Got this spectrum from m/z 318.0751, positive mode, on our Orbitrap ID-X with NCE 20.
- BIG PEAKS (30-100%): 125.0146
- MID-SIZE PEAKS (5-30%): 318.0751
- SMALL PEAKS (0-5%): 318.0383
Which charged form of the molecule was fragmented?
[M+H]+
Monoisotopic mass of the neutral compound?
317.0680
Formula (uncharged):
C14H12ClN5O2
Annotated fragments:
125.0146 C7H6Cl+
In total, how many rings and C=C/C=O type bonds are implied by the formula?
11
Identify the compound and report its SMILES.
CC(=O)Cn1cnc2c(nnn2Cc2ccccc2Cl)c1=O
